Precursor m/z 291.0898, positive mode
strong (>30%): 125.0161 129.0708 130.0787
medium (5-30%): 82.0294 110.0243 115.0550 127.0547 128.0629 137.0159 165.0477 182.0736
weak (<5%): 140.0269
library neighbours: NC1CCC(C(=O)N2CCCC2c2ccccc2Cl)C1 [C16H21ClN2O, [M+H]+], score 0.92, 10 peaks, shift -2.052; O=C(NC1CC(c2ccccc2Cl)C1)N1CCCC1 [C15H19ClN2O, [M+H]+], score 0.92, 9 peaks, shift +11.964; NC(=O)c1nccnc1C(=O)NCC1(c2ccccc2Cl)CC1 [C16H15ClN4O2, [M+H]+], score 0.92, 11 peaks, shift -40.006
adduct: [M+H]+
formula: C15H15ClN2O2
fragments: 165.0477 C10H10Cl+; 130.0787 C10H10+; 129.0708 C10H9+; 128.0629 C10H8+; 125.0161 C7H6Cl+
smiles: O=C(Cc1ccon1)NCC1(c2ccccc2Cl)CC1
instrument: Bruker timsTOF Pro 2
collision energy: 40 eV
ccs: 163.0
